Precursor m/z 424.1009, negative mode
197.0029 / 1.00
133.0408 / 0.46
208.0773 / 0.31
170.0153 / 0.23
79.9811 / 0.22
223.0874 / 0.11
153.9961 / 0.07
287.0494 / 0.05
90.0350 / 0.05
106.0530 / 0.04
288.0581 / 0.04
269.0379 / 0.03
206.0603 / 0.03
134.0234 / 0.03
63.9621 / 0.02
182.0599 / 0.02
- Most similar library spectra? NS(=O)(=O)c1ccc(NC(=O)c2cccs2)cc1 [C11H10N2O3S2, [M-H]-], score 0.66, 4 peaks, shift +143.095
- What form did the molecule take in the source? [M-H]-
- Candidate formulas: C18H23N3O5S2 (+0.6 ppm), C19H16FN7O2S (+2.7 ppm), C13H23F3NO9P (+4.5 ppm), C12H19ClF2N9O2P (+6.1 ppm), C21H23ClF2NO2P (-9.7 ppm); 222 CHNOPSFCl formulas within 10 ppm
- What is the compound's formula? C18H23N3O5S2
- what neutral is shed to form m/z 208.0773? C4H12N2O4S2
- Molecular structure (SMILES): CCN(CC)S(=O)(=O)c1cc(C(=O)Nc2cccc(S(N)(=O)=O)c2)ccc1C
- Which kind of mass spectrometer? Bruker timsTOF Pro 2
- CE: 60 eV
- Collision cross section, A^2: 202.9
